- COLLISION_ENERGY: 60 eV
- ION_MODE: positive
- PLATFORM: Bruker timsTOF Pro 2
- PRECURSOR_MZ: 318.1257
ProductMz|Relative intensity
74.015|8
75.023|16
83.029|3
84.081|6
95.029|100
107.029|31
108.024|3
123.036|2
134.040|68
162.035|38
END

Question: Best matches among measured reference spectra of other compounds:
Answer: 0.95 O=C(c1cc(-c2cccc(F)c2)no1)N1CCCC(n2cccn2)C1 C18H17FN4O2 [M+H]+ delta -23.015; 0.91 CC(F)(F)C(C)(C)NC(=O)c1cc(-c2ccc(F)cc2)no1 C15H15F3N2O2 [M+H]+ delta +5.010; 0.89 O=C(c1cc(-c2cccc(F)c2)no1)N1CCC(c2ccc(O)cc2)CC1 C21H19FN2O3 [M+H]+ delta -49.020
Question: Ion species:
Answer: [M+H]+
Question: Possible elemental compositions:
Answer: C16H16FN3O3 (+2.7 ppm), C15H21ClFNO3 (-3.1 ppm), C11H17ClFN7O (+5.4 ppm), C10H25Cl2N5S (-7.4 ppm), C21H16FNO (-10.0 ppm); 51 CHNOPSFCl formulas within 10 ppm
Question: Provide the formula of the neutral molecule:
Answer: C16H16FN3O3
Question: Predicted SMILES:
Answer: c1(F)cccc(-c2cc(C(=O)N3CCC(C(N)=O)CC3)on2)c1
